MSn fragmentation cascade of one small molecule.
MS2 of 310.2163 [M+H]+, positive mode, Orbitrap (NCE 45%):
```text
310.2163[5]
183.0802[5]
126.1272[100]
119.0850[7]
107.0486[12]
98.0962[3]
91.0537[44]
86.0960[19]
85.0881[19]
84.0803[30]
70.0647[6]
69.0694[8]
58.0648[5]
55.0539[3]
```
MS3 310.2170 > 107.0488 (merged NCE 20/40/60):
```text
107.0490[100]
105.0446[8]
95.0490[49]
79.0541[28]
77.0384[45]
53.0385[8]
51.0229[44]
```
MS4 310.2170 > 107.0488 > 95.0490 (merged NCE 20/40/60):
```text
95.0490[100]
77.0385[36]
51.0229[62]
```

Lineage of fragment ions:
C21H28NO+ -(C14H21N)-> C7H7O+ -(C)-> C6H7O+
1. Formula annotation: C21H27NO
2. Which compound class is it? Benzene and substituted derivatives / Diphenylmethanes
3. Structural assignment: CC(COc1ccccc1Cc1ccccc1)N1CCCCC1
4. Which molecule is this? Benproperine
